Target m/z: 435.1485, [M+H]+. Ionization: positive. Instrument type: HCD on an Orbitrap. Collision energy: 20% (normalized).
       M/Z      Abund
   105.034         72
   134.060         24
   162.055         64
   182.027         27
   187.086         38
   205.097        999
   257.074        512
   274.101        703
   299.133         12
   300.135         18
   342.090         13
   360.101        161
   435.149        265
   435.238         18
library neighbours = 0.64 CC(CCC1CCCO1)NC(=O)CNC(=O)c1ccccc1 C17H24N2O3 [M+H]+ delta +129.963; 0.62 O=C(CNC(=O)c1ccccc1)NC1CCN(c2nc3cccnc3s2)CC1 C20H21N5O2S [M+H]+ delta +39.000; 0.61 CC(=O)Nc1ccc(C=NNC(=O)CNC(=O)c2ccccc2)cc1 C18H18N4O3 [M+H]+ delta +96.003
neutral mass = 434.1413
candidate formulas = C23H22N4O3S (-0.1 ppm), C18H29Cl2N4O2P (+1.6 ppm), C13H31N4O6PS2 (-2.4 ppm), C20H20F2N4O5 (+2.4 ppm); 111 CHNOPSFCl formulas within 5 ppm
formula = C23H22N4O3S
smiles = O=C(CNC(=O)c1ccccc1)NCCSc1ccc(C(=O)Nc2ccccc2)cn1
name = N-PHENYL-6-({2-[2-(PHENYLFORMAMIDO)ACETAMIDO]ETHYL}SULFANYL)PYRIDINE-3-CARBOXAMIDE
